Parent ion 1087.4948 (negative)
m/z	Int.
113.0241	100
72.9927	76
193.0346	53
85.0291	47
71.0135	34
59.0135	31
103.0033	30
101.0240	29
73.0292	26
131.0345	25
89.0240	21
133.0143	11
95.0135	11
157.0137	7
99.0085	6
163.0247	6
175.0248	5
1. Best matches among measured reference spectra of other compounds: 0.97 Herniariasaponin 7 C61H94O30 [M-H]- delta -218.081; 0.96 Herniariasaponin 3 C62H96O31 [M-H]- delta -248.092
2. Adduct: [M-H]-
3. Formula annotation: C52H80O24
4. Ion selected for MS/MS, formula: C52H79O24-
5. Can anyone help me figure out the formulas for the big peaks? 193.0346 C6H9O7-, 113.0241 C5H5O3-, 72.9927 C2HO3-
6. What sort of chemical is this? Lipids and lipid-like molecules > Prenol lipids > Terpene glycosides
7. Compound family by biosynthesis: Terpenoids > Triterpenoids > Oleanane triterpenoids
8. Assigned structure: CC1OC(OC2C(OC(=O)C34CCC(C)(C)CC3C3=CCC5C6(C)CC(O)C(OC7OC(C(=O)O)C(O)C(O)C7O)C(C)(C(=O)O)C6CCC5(C)C3(C)CC4)OCC(O)C2O)C(O)C(O)C1OC1OCC(O)C(O)C1O
9. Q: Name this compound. 3-GluA-28-Xyl(1-4)Rha(1-2)Ara Medicagenic acid (NMR)
10. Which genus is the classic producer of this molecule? Medicago
11. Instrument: Orbitrap ID-X
12. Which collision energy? merged NCE 20/45/60
